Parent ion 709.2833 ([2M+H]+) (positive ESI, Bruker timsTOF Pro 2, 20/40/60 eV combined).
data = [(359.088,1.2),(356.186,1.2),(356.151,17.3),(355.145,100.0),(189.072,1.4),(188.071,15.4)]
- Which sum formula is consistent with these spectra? C20H19FN2O3
- SMILES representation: CC1(C)C(=O)Nc2cc(C(=O)N3CCOc4cccc(F)c4C3)ccc21
